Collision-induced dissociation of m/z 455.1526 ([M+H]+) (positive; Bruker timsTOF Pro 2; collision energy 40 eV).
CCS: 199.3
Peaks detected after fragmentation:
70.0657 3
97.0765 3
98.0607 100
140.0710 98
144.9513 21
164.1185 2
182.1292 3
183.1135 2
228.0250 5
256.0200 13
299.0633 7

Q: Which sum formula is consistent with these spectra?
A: C20H27ClN4O4S
Q: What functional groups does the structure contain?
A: amide; lactam; piperidine; thiophene; aryl chloride
Q: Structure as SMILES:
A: O=C(CCN1CCCC1=O)NCCNC(=O)C1CCCN(C(=O)c2cc(Cl)cs2)C1
